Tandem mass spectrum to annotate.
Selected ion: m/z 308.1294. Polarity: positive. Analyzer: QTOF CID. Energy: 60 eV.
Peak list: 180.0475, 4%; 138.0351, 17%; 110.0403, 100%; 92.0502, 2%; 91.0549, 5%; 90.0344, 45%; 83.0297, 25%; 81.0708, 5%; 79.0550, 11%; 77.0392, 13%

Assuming [M+H]+, subtracting the adduct gives 308.1294 - 1.0073 = 307.1221 Da for the neutral.
Considering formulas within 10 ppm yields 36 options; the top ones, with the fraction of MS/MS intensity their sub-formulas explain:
C16H18FNO4 +0.4 ppm, 100%
C14H20F3NOS +1.2 ppm, 100%
C9H15F2N7O3 +5.5 ppm, 100%
C14H15F2N5O -7.6 ppm, 100%
C12H14FN7O2 +9.2 ppm, 100%
Coverage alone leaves C16H18FNO4 and C9H15F2N7O3 tied. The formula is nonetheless C16H18FNO4 (+0.4 ppm, RDBE 8).
Peak-by-peak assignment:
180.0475 C9H7FNO2+, loss of C7H12O2
138.0351 C7H5FNO+, loss of C9H14O3
110.0403 C6H5FN+, loss of C10H14O4
90.0344 C6H4N+, loss of C10H15FO4
81.0708 C6H9+, loss of C10H10FNO4
Candidate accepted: CC(=O)Nc1cc(C(=O)OC2(C3CCOC3)CC2)ccc1F, C16H18FNO4.
Exact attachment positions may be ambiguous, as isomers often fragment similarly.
